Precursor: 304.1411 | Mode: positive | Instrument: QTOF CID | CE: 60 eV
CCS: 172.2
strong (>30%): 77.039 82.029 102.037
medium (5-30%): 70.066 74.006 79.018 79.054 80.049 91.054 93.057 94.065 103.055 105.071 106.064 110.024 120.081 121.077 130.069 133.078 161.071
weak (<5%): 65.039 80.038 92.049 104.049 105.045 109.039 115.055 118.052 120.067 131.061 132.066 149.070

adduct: [M+H]+
formula: C14H17N5O3
smiles: N1(C(=O)c2cc(C)no2)CCCC(c2cc(C(N)=O)[nH]n2)C1
